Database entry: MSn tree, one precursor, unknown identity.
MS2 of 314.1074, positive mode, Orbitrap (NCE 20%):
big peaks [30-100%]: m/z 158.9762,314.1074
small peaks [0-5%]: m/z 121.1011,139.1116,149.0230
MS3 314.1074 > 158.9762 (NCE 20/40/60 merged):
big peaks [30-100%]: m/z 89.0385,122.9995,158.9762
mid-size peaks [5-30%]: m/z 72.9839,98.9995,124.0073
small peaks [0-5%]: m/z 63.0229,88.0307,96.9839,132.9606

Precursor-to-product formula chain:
C16H22Cl2NO+ -(C9H17NO)-> C7H5Cl2+
Question: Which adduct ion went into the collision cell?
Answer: [M+H]+
Question: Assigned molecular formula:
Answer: C16H21Cl2NO
Question: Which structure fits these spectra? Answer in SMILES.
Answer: O=C(CCC1CCCCC1)NCc1ccc(Cl)c(Cl)c1
Question: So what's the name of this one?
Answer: 3-cyclohexyl-N-(3,4-dichlorobenzyl)propanamide
